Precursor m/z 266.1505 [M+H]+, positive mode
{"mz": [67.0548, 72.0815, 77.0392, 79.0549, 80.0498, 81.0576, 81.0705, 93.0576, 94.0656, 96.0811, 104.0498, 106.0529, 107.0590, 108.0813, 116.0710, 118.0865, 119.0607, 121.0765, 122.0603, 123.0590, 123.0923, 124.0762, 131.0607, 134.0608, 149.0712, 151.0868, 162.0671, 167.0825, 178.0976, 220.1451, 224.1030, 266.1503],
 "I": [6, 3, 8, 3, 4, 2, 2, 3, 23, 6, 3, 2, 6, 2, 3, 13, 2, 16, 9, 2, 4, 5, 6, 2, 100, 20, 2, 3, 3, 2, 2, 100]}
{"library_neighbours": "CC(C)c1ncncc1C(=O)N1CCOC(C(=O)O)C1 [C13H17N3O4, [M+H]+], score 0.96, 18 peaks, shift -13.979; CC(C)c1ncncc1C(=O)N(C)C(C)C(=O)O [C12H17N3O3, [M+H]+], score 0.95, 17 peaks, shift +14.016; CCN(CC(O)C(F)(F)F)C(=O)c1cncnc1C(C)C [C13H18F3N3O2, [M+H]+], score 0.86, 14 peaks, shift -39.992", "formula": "C13H19N3O3", "rdbe": "6", "smiles": "CCCN(CC(=O)O)C(=O)c1cncnc1C(C)C", "instrument": "Bruker timsTOF Pro 2", "collision_energy": "20/40/60 eV combined", "ccs": "163.5"}
